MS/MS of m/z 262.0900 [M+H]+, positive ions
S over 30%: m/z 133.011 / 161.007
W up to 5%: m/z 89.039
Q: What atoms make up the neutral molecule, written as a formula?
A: C14H15NO2S
Q: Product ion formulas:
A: 161.007 C9H5OS+, 133.011 C8H5S+
Q: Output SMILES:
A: O=C(c1ccc2sccc2c1)N1CCC(O)CC1
Q: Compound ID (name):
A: 1-(1-benzothiophene-5-carbonyl)piperidin-4-ol
Q: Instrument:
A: Bruker timsTOF Pro 2
Q: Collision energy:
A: 40 eV
Q: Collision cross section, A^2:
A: 159.7
